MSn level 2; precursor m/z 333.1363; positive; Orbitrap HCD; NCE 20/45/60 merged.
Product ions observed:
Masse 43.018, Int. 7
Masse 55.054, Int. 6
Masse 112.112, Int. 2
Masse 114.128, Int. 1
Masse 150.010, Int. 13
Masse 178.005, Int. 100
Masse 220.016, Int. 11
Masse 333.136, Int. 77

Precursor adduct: [M+H]+
What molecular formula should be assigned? C18H21ClN2O2
What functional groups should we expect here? amide, benzene ring, piperidine, aryl chloride
What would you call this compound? 1-{[3-(2-chlorophenyl)-5-methyl-4-isoxazolyl]carbonyl}-2,6-dimethylpiperidine
What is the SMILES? N1(C(=O)c2c(-c3ccccc3Cl)noc2C)C(C)CCCC1C
